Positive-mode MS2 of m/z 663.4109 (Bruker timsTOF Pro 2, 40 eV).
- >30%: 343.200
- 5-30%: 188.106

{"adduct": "[2M+Na]+", "formula": "C18H28N2O3", "fragments": "343.200 C18H28N2NaO3+, 188.106 C10H15NNaO+", "smiles": "c1cc(CN(CCO)C(=O)NC2CC(C)OC(C)C2)ccc1C"}
